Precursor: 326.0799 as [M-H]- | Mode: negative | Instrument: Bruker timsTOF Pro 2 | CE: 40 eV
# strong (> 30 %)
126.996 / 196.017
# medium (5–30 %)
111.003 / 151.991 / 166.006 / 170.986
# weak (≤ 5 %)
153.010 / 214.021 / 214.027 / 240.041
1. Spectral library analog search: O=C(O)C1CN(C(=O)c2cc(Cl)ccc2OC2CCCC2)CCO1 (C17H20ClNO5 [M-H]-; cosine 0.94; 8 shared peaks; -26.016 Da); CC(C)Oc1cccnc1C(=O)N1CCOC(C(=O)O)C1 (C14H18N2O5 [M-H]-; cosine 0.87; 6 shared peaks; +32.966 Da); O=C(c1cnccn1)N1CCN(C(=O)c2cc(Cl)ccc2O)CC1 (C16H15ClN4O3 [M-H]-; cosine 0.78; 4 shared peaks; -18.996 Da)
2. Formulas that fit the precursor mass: C15H18ClNO5 (-0.5 ppm), C16H19ClFNOS (+3.6 ppm), C6H17ClF3N7OS (+4.8 ppm), C13H17N3O5S (-5.2 ppm), C10H22N3O3PS2 (+9.6 ppm); 67 CHNOPSFCl formulas within 10 ppm
3. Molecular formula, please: C15H18ClNO5
4. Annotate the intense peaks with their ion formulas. 214.027 C9H9ClNO3-, 196.017 C9H7ClNO2-, 166.006 C8H5ClNO-, 151.991 C7H3ClNO-, 126.996 C6H4ClO-, 111.003 C6H4Cl-
5. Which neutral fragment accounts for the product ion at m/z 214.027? C6H8O2
6. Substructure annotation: carboxylic acid, amide, benzene ring, morpholine, aryl chloride
7. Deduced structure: CC(C)Oc1ccc(Cl)cc1C(=O)N1CCOC(C(=O)O)C1
